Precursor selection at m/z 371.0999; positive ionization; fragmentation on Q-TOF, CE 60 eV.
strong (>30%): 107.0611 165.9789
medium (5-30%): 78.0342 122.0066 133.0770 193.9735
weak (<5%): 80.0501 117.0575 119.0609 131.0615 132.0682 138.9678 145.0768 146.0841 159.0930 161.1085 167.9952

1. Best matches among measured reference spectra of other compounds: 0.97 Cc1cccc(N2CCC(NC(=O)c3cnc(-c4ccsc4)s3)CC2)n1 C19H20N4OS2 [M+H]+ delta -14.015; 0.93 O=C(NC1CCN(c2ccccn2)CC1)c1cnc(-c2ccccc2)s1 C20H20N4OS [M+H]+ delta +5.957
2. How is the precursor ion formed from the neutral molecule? [M+H]+
3. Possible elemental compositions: C18H18N4OS2 (+1.1 ppm), C12H16Cl2N10 (-2.8 ppm), C14H20F2O7S (+7.7 ppm); 141 CHNOPSFCl formulas within 10 ppm
4. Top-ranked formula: C18H18N4OS2
5. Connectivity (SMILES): O=C(NC1CCN(c2ccccn2)CC1)c1cnc(-c2ccsc2)s1
6. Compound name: N-[1-(pyridin-2-yl)piperidin-4-yl]-2-(thiophen-3-yl)-1,3-thiazole-5-carboxamide
